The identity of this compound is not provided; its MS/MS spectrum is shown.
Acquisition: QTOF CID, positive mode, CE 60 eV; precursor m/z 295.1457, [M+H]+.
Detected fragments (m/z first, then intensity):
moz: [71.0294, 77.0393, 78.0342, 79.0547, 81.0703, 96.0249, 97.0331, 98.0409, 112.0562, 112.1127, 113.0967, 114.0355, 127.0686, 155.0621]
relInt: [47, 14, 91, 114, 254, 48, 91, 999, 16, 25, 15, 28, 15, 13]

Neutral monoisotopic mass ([M+H]+): 295.1457 - 1.0073 = 294.1384 Da
Of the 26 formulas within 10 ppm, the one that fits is C15H19FN2O3 (+1.5 ppm, RDBE 7).
Main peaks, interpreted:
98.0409 C5H5FN+, loss of C10H15NO3
97.0331 C5H4FN+, loss of C10H16NO3
96.0249 C5H3FN+, loss of C10H17NO3
81.0703 C6H9+, loss of C9H11FN2O3
79.0547 C6H7+, loss of C9H13FN2O3
78.0342 C5H4N+, loss of C10H16FNO3
Taken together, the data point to methyl 1-(N-methyl-3-fluoropyridine-4-amido)cyclohexane-1-carboxylate (C15H19FN2O3; COC(=O)C1(N(C)C(=O)c2ccncc2F)CCCCC1).
